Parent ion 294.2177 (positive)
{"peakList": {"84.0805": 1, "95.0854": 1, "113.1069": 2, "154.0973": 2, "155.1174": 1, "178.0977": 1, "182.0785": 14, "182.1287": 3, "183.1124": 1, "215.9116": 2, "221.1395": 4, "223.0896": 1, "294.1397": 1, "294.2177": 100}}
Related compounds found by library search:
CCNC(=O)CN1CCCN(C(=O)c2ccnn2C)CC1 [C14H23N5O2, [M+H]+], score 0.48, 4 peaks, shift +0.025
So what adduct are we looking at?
[M+H]+
Candidate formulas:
C16H27N3O2 (+0.3 ppm), C11H28ClN7 (+3.2 ppm), C13H28FN3O3 (-3.6 ppm); 4 CHNOPSFCl formulas within 5 ppm
State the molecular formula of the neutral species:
C16H27N3O2
What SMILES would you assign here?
CCn1nc(C(C)C)cc1C(=O)NC1CCOC(C)(C)C1
MS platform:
Orbitrap ID-X
Which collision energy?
NCE 20
